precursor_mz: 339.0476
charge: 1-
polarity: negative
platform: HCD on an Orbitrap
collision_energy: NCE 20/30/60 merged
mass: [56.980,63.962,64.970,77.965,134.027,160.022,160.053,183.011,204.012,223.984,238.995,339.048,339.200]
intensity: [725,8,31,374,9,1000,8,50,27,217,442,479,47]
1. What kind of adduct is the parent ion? [M-H]-
2. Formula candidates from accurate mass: C17H13ClN4S (-0.2 ppm), C14H16N2O4S2 (-0.8 ppm), C9H19F2O7PS (-2.5 ppm), C9H16F4N2O3S2 (+3.0 ppm); 59 CHNOPSFCl formulas within 5 ppm
3. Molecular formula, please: C14H16N2O4S2
4. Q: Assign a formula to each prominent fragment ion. 238.995 C9H7N2O2S2-, 223.984 C9H6NO2S2-, 160.022 C9H6NS-, 77.965 NO2S-, 64.970 HO2S-
5. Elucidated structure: S(=O)(=O)(NC(C(=O)O)C(C)C)c1cnc(-c2ccccc2)s1
